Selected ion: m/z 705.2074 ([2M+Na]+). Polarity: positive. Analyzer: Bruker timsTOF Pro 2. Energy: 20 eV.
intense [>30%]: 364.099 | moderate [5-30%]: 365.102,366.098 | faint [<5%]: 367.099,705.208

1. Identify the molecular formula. C19H19NO3S
2. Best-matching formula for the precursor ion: C38H38N2NaO6S2+
3. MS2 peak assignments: 364.099 C19H19NNaO3S+
